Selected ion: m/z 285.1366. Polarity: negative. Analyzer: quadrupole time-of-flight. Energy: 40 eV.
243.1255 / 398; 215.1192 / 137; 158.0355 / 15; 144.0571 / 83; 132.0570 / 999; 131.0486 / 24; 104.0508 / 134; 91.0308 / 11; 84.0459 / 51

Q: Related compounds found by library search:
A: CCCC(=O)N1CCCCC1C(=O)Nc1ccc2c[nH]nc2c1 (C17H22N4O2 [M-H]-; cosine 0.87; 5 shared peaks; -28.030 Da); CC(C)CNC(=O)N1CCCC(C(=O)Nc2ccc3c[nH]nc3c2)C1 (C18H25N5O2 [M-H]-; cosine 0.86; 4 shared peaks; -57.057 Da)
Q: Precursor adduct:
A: [M-H]-
Q: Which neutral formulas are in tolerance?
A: C15H18N4O2 (+3.1 ppm), C14H23ClN2O2 (-3.2 ppm), C8H15FN10O (+8.5 ppm), C12H24F2O3S (+8.6 ppm); 22 CHNOPSFCl formulas within 10 ppm
Q: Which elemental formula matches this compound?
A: C15H18N4O2
Q: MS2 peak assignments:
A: 243.1255 C13H15N4O-, 215.1192 C13H15N2O-, 144.0571 C8H6N3-, 132.0570 C7H6N3-, 84.0459 C4H6NO-
Q: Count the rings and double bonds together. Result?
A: 9
Q: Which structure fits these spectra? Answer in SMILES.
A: CC(=O)N1CCCC(C(=O)Nc2ccc3c[nH]nc3c2)C1
